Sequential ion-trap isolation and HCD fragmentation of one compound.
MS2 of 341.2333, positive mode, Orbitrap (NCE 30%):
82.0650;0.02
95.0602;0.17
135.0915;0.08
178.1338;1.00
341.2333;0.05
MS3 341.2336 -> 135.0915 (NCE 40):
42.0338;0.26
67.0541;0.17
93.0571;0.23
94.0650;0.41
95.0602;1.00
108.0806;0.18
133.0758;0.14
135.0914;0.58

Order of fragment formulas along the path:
C20H29N4O+ -(C12H18N2O)-> C8H11N2+
Q: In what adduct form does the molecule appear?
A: [M+H]+
Q: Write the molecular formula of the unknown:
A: C20H28N4O
Q: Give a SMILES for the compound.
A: CC(C)c1ccccc1NC(=O)CN1CCC(Cc2cnn(C)c2)C1
